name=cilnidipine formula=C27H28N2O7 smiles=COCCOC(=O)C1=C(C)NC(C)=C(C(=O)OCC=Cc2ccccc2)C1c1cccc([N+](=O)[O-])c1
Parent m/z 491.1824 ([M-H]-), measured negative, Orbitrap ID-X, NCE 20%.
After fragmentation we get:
**above 30% of base peak** 491.1808 [C27H27N2O7-]	368.1485 [C21H22NO5-]	357.1074 [C18H17N2O6-]	122.0240 [C6H4NO2-]
**5-30%** 415.1284 [C24H19N2O5-]	340.1537 [C20H22NO4-]	339.0966 [C18H15N2O5-]	324.1589 [C20H22NO3-]	268.0598 [C15H10NO4-]	253.0606 [C14H9N2O3-]	252.0862 [C12H14NO5-]	248.1066 [C17H14NO-]	237.0655 [C14H9N2O2-]	224.0705	92.0261 [C6H4O-]	45.9929 [NO2-]
